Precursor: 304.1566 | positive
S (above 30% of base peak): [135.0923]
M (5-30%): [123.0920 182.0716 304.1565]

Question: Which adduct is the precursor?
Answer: [M+H]+
Question: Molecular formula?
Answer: C18H17N5
Question: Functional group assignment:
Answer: nitrile, benzene ring, pyridine, pyrazole
Question: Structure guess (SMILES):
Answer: Cn1nc2c(c1CNc1cc(C#N)c3ccccc3n1)CCC2
Question: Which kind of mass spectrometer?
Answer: Bruker timsTOF Pro 2
Question: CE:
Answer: 20 eV
Question: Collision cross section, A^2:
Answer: 174.8
